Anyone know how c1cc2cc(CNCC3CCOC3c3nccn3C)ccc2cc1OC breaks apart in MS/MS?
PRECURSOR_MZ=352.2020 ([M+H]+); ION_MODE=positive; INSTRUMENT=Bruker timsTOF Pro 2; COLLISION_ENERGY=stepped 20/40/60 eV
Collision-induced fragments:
<peak mz="128.0625" i="21"/>
<peak mz="153.1029" i="2"/>
<peak mz="156.0576" i="5"/>
<peak mz="171.0810" i="100"/>
<peak mz="352.2026" i="10"/>
